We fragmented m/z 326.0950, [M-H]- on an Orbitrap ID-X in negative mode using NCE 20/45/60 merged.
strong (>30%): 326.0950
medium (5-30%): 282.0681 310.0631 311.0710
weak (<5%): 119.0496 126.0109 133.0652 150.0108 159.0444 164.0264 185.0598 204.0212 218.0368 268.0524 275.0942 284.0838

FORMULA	C19H18ClNO2
SMILES	c1(OC)ccc(C2CC(=O)C=C(Nc3ccc(Cl)cc3)C2)cc1
